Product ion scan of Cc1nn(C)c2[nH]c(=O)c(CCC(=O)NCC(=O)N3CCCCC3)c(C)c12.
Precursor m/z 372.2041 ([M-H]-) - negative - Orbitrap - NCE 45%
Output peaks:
(98.0251,16)(C4H4NO2-) (176.0834,20)(C9H10N3O-) (188.0835,26)(C10H10N3O-) (189.0913,5) (202.0991,43)(C11H12N3O-) (212.0834,6)(C12H10N3O-) (214.0988,8)(C12H12N3O-) (215.0704,56) (216.1146,15)(C12H14N3O-) (228.0782,17)(C12H10N3O2-) (230.0939,100)(C12H12N3O2-) (241.1096,5)(C13H13N4O-) (243.1255,77)(C13H15N4O-) (269.1048,10)(C14H13N4O2-) (352.1780,7) (372.2033,6)(C19H26N5O3-)
